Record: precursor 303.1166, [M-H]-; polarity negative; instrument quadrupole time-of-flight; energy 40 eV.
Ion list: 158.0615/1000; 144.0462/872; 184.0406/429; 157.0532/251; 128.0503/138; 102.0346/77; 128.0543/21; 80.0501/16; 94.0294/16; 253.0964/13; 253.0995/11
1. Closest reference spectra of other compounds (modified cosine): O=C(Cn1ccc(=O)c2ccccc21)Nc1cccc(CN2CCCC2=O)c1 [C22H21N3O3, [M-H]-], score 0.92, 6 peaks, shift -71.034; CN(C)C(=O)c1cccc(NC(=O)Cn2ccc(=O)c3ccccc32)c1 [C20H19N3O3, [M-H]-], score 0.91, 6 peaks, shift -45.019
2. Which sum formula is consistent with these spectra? C16H17FN2O3
3. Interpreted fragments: 184.0406 C11H6NO2-; 158.0615 C10H8NO-; 157.0532 C10H7NO-; 144.0462 C6H7FNO2-; 128.0503 C9H6N-
4. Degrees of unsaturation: 9
5. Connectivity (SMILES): O=C(Cn1ccc(=O)c2ccccc21)N1CC(F)CC1CO
